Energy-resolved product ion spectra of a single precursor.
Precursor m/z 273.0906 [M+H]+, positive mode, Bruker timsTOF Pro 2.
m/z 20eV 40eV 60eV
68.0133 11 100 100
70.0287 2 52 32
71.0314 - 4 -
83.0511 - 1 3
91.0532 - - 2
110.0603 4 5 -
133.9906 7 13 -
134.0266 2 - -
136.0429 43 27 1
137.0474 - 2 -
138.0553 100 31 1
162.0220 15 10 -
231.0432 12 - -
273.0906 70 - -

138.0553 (C7H8NO2+) dominates at low energy and 68.0133 (C3H2NO+) at high energy.
1. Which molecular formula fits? C11H16N2O4S
2. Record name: 4-[3-(propan-2-yl)-1,2-oxazole-5-carbonyl]-1lambda6-thiomorpholine-1,1-dione
3. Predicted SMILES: CC(C)c1cc(C(=O)N2CCS(=O)(=O)CC2)on1
